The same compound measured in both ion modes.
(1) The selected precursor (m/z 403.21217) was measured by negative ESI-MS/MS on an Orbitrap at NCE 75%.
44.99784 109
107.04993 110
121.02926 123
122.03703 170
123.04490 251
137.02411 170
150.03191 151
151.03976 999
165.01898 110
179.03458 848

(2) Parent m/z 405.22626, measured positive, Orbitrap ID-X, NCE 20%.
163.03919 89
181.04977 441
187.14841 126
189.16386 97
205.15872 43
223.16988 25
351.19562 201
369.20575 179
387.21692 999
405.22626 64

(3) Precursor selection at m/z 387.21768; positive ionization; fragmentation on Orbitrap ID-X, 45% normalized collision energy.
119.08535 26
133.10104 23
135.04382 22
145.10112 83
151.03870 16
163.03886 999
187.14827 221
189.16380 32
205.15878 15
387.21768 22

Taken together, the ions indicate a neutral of 404.2194 from 403.21217 as [M-H]-, 404.2190 from 405.22626 as [M+H]+, 404.2210 from 387.21768 as [M+H-H2O]+.
{"formula": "C23H32O6", "fragments": "from the [M+H-H2O]+ precursor, 189.16380 C14H21+, 187.14827 C14H19+, 163.03886 C9H7O3+, 145.10112 C11H13+", "smiles": "CC1CCC2C(C)(C)C(O)C(O)CC2(C)C12Cc1c(O)cc(CO)c(C=O)c1O2"}
